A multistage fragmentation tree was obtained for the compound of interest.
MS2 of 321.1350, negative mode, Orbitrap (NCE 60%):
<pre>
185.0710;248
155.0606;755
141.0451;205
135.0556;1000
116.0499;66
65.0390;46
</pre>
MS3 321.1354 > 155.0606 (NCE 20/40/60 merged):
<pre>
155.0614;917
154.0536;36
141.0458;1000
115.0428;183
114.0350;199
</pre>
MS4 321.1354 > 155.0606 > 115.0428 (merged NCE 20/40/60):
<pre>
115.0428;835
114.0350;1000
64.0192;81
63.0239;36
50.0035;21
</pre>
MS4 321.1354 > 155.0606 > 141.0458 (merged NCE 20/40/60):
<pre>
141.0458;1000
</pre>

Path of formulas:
C18H17N4O2- -(C8H10N2O2)-> C10H7N2- -(C2H2N)-> C8H5N-
C18H17N4O2- -(C8H10N2O2)-> C10H7N2- -(CH2)-> C9H5N2-
ADDUCT	[M-H]-
FORMULA	C18H18N4O2
SMILES	O=C(NCCn1cnc(C2CC2)cc1=O)c1ccc2cc[nH]c2c1
